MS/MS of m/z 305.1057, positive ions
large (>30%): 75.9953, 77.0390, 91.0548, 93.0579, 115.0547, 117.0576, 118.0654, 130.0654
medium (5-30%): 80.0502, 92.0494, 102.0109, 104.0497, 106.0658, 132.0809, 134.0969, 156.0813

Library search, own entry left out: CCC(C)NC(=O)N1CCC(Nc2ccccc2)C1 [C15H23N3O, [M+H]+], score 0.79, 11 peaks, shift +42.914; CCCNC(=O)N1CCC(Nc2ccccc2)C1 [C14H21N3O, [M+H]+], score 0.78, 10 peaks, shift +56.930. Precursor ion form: [M+H]+. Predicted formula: C16H17ClN2O2. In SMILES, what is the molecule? Cc1noc(Cl)c1CCC(=O)N(CC=C)c1ccccc1. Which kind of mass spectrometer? Bruker timsTOF Pro 2. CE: 60 eV. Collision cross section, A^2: 164.2.
